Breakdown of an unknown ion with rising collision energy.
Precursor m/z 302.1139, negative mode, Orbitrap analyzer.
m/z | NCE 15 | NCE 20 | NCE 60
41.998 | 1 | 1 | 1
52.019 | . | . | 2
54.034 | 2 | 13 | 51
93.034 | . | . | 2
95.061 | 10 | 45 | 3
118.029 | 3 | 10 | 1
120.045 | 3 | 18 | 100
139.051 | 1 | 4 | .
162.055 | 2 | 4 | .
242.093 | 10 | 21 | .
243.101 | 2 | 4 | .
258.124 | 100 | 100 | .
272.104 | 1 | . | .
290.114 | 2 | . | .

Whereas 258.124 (C14H16N3O2-) is the most intense fragment under gentle conditions, 120.045 (C7H6NO-) prevails under harsh ones.
1. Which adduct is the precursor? [M-H]-
2. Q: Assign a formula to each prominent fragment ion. 258.124 C14H16N3O2-, 242.093 C13H12N3O2-, 120.045 C7H6NO-, 95.061 C5H7N2-
3. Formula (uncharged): C15H17N3O4
4. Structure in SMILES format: COc1ccc(C(NC(=O)c2cc(C)nn2C)C(=O)O)cc1
